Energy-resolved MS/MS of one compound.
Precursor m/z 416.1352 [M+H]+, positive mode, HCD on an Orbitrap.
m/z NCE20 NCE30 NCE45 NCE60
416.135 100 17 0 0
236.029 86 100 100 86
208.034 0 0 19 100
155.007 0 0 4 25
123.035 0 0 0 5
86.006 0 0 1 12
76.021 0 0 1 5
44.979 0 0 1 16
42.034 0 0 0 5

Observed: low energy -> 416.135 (C20H20F2N5OS+) base peak; high energy -> 208.034 (C9H7FN3S+) base peak.
What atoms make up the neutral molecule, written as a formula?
C20H19F2N5OS
Identify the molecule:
5-FLUORO-N-{5-[4-(4-FLUOROPHENYL)PIPERAZINE-1-CARBONYL]-4-METHYL-1,3-THIAZOL-2-YL}PYRIDIN-2-AMINE
Give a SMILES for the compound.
Cc1nc(Nc2ccc(F)cn2)sc1C(=O)N1CCN(c2ccc(F)cc2)CC1
